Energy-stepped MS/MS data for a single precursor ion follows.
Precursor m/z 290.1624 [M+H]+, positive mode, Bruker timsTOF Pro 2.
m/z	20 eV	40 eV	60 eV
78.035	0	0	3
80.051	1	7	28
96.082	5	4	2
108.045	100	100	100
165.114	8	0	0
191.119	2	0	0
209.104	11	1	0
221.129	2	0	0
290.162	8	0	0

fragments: 209.104 C9H13N4O2+, 108.045 C6H6NO+, 80.051 C5H6N+
formula: C14H19N5O2
smiles: Cn1cccc1C(=O)N1CCCC(O)(Cn2ccnn2)C1
